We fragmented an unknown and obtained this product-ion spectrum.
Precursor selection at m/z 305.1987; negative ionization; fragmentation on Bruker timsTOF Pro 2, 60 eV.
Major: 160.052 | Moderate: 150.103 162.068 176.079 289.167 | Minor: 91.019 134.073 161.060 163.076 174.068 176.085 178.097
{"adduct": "[M-H]-", "neutral_mass": "306.2056", "precursor_ion": "C16H25N4O2-", "fragments": "289.167 C15H21N4O2-; 178.097 C9H12N3O-; 162.068 C8H8N3O-; 160.052 C8H6N3O-; 150.103 C8H12N3-; 134.073 C7H8N3-", "formula": "C16H26N4O2", "rdbe": "6", "groups": "urea, pyrrolidine, pyrimidine", "smiles": "CCOCC1CCN(C(=O)Nc2cnc(C(C)(C)C)nc2)C1", "name": "N-(2-tert-butylpyrimidin-5-yl)-3-(ethoxymethyl)pyrrolidine-1-carboxamide"}
